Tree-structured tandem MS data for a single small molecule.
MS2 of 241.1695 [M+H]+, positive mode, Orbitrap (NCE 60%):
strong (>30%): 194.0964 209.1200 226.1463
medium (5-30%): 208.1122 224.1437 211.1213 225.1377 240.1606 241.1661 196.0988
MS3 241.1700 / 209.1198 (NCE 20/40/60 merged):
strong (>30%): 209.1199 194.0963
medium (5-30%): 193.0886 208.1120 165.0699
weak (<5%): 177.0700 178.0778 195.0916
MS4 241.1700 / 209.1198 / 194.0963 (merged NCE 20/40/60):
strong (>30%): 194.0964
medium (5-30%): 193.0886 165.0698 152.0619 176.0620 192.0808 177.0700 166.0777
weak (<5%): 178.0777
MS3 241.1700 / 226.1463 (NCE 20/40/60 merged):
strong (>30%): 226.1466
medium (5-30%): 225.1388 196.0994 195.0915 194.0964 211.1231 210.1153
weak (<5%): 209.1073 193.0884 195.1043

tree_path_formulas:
C16H21N2+, minus CH6N gives C15H15N+, minus CH3 gives C14H12N+
C16H21N2+, minus CH3 gives C15H18N2+
1. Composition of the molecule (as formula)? C16H20N2
2. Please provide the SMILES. Cc1cc(-c2cc(C)c(N)c(C)c2)cc(C)c1N
3. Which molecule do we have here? 3,3',5,5'-Tetramethylbenzidine
